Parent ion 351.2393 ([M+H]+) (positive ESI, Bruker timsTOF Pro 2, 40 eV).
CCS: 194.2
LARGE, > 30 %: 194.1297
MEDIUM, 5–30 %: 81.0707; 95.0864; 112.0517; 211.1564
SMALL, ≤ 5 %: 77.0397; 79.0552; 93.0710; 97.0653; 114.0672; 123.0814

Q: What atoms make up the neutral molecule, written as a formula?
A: C18H30N4O3
Q: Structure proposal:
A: Cn1c(CC2CCCCC2NC(=O)CCC2CCOCC2)n[nH]c1=O
